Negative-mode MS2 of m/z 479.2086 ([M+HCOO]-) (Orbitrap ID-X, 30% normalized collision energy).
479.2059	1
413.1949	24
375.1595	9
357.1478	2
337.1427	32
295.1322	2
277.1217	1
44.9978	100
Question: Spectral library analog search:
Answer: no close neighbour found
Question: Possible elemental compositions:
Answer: C24H31FO6 (-0.2 ppm), C13H36ClN8O2PS (-0.9 ppm), C21H32F2O7 (-2.8 ppm); 73 CHNOPSFCl formulas within 5 ppm
Question: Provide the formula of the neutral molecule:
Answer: C24H31FO6
Question: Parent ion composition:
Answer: C25H32FO8-
Question: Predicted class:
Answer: Lipids and lipid-like molecules > Steroids and steroid derivatives > Hydroxysteroids
Question: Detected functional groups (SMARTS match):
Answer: ketone, alcohol, steroid-type tetracycle
Question: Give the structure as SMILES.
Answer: CC1(C)OC2CC3C4CCC5=CC(=O)C=CC5(C)C4(F)C(O)CC3(C)C2(C(=O)CO)O1
Question: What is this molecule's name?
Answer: Triamcinolone acetonide
